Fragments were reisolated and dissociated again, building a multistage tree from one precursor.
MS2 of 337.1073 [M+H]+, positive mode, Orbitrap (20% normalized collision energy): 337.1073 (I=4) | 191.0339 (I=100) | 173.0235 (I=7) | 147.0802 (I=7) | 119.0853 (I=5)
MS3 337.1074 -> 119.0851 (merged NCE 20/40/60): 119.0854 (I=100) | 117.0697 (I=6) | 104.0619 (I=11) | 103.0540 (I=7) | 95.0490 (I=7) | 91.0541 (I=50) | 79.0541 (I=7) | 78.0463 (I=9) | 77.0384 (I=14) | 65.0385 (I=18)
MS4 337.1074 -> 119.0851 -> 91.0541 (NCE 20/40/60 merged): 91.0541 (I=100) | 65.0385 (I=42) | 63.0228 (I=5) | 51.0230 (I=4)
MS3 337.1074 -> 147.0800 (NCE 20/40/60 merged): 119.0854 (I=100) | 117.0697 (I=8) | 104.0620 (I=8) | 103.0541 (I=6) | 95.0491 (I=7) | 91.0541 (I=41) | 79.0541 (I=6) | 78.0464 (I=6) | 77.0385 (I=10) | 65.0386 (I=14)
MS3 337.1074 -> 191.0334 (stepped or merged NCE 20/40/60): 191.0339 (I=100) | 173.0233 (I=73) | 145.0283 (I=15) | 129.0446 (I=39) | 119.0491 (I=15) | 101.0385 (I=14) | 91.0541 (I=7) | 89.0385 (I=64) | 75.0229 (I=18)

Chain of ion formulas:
C20H17O5+ -(C11H6O5)-> C9H11+ -(C2H4)-> C7H7+
C20H17O5+ -(C10H6O4)-> C10H11O+
C20H17O5+ -(C10H10O)-> C10H7O4+
{"formula": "C20H16O5", "smiles": "Cc1ccc(C(=O)COC(=O)c2cc3ccccc3oc2=O)cc1C"}
